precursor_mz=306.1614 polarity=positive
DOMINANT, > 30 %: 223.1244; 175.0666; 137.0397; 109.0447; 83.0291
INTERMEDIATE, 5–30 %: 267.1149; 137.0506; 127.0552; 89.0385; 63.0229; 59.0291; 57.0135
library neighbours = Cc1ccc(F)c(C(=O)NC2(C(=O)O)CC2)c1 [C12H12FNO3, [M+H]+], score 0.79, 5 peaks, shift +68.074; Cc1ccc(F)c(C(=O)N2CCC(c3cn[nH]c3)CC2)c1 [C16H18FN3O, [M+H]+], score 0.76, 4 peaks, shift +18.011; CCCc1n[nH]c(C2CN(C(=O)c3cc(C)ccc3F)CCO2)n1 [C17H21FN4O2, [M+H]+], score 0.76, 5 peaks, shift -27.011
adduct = [M+H]+
formula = C16H20FN3O2
precursor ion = C16H21FN3O2+
fragments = 223.1244 C12H16FN2O+, 175.0666 C10H8FN2+, 137.0397 C8H6FO+, 109.0447 C7H6F+, 89.0385 C7H5+
groups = amide, urea, benzene ring, piperazine, aryl fluoride
smiles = Cc1ccc(C(=O)N2CCN(C(=O)NC3CC3)CC2)cc1F
instrument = Orbitrap ID-X, MSn scans merged into one pseudo-MS2
collision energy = merged NCE 15/20/30/40/60
